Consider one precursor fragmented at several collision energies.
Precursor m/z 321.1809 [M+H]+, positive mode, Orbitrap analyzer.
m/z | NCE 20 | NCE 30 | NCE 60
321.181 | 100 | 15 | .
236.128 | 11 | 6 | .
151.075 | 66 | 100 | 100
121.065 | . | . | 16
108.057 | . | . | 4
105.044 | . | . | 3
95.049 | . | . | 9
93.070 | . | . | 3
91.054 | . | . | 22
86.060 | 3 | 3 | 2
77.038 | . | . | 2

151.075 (C9H11O2+) becomes the base peak at high energy, while 321.181 (C17H25N2O4+) holds that role at low energy.
Question: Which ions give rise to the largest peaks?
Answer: 236.128 C13H18NO3+, 151.075 C9H11O2+, 121.065 C8H9O+, 91.054 C7H7+
Question: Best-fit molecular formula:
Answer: C17H24N2O4
Question: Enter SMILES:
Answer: COc1cc(CN2CCOC(C(=O)NC3CC3)C2)cc(OC)c1
Question: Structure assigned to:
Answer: N-cyclopropyl-4-[(3,5-dimethoxyphenyl)methyl]morpholine-2-carboxamide
